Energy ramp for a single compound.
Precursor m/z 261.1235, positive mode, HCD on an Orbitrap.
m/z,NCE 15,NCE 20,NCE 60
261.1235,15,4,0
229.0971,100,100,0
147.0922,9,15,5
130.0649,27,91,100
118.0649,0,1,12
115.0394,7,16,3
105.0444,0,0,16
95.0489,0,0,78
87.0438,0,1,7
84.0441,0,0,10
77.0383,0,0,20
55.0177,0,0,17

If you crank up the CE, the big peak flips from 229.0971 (C13H13N2O2+) to 130.0649 (C9H8N+).
Q: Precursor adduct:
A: [M+H]+
Q: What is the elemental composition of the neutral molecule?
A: C14H16N2O3
Q: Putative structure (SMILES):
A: COC(=O)CCC(=O)N1CCC(c2ccccc2)=N1
